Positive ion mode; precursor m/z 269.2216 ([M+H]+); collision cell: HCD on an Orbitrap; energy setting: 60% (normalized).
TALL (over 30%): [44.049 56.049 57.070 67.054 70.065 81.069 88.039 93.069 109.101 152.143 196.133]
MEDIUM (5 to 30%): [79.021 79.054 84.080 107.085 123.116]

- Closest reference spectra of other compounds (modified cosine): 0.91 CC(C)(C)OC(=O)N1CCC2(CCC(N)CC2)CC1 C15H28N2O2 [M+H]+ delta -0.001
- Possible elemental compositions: C15H28N2O2 (-2.8 ppm), C8H25FN8O (+2.9 ppm)
- Elemental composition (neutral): C15H28N2O2
- What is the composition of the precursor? C15H29N2O2+
- what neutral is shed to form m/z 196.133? C4H11N
- Hallmark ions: 57.070 = butyl cation
- SMILES: CC(C)(C)OC(=O)N1CCC2(CCCCC2N)CC1
